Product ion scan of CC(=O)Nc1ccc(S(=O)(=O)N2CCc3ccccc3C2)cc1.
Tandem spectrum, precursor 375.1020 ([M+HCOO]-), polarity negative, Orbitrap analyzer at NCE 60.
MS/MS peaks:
BEGIN PEAKS
Masse 92.0499, Int. 68 "C6H6N-"
Masse 94.0293, Int. 89
Masse 122.0242, Int. 231
Masse 133.0527, Int. 999 "C8H7NO-"
Masse 134.0241, Int. 79
Masse 149.0475, Int. 813
Masse 197.0145, Int. 71 "C8H7NO3S-"
Masse 329.0964, Int. 90 "C17H17N2O3S-"
END PEAKS
